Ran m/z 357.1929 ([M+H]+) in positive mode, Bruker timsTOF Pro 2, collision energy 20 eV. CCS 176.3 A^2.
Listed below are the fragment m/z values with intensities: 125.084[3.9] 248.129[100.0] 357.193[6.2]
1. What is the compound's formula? C19H24N4O3
2. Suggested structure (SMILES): COc1ccccc1OCC(=O)N1CCCC1Cn1cc(C2CC2)nn1
